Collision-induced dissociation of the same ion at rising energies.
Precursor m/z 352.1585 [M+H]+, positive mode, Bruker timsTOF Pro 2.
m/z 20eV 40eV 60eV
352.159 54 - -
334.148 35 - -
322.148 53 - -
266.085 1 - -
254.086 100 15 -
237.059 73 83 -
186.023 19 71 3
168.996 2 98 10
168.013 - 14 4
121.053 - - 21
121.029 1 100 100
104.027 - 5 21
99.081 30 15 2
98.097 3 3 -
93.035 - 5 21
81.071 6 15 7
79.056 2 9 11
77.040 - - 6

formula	C18H25NO4S
name	4-(cyclopentanesulfonyl)-N-{[1-(2-hydroxyethyl)cyclopropyl]methyl}benzamide
smiles	C(O)CC1(CNC(=O)c2ccc(S(=O)(=O)C3CCCC3)cc2)CC1
